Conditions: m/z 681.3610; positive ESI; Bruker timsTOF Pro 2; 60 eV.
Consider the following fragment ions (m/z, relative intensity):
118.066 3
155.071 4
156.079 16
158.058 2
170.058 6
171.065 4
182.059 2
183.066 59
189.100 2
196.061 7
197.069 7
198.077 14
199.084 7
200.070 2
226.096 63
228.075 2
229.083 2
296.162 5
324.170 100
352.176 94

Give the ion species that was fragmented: [2M+Na]+. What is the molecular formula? C17H23N5O2. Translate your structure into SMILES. CN(Cc1nnn(CC2(O)CCCCC2)n1)C(=O)c1ccccc1.
